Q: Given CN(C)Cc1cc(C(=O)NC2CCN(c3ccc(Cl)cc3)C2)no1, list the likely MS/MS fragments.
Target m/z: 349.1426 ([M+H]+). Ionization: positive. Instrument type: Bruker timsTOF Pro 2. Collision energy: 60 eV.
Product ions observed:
peak_mz | 111.0003 | 117.0577 | 130.0656 | 138.0114 | 139.0063 | 140.0270 | 143.0738 | 144.0808 | 145.0886 | 178.0425 | 179.0502 | 180.0588
Relative | 100 | 20 | 18 | 81 | 7 | 21 | 16 | 12 | 8 | 22 | 7 | 39
